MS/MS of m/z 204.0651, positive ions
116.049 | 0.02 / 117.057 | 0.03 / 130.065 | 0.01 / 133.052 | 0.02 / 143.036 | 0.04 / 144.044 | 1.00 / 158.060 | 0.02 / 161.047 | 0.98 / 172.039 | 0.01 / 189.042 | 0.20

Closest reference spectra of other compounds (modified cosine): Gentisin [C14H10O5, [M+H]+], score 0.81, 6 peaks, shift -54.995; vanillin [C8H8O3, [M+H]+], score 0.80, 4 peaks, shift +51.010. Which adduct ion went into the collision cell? [M+H]+. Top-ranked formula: C11H9NO3. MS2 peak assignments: 189.042 C10H7NO3+, 161.047 C9H7NO2+, 144.044 C9H6NO+. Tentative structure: COc1ccc(C(=O)O)c2cnccc12. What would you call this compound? 5-methoxyisoquinoline-8-carboxylic acid. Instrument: Orbitrap ID-X. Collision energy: NCE 60.
